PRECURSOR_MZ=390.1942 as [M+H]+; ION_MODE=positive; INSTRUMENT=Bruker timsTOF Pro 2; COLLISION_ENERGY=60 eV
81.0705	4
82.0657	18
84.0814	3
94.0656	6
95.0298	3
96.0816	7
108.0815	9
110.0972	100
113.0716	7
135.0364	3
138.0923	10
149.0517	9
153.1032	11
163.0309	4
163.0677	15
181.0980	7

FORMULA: C19H24FN5O3
PRECURSOR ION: C19H25FN5O3+
SMILES: CCNC(=O)NC(=O)C(C)N1CCCC(c2nc(-c3ccc(F)cc3)no2)C1
